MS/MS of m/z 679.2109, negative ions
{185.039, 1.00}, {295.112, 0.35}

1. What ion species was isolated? [2M-H]-
2. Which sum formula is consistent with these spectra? C15H20N2O5S
3. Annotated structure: CNS(=O)(=O)c1cccc(NC(=O)C(C(=O)O)C2CCCC2)c1
4. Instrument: Bruker timsTOF Pro 2
5. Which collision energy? 40 eV
6. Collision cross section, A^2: 247.0
